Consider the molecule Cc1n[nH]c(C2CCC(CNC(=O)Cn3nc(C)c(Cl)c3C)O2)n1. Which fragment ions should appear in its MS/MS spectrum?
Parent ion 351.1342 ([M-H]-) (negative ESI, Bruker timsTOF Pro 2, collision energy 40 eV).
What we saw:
mz,intensity
82.041,3
121.064,3
122.072,100
129.022,11
136.090,3
163.099,5
181.110,65
228.055,4
